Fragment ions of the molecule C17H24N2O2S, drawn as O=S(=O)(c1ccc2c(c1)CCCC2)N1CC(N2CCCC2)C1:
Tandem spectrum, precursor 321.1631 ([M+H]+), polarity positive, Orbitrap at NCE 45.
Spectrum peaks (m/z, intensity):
110.0961   100.0% = C7H12N+
159.0914   84.8%
98.0961   53.4% = C6H12N+
84.0804   50.2% = C5H10N+
195.0473   47.4% = C10H11O2S+
149.0958   34.4%
131.0853   8.7% = C10H11+
91.0539   7.1% = C7H7+
97.0883   6.7% = C6H11N+
321.1633   6.0% = C17H25N2O2S+
125.1070   4.6% = C7H13N2+
129.0696   2.4% = C10H9+
56.0493   2.2% = C3H6N+
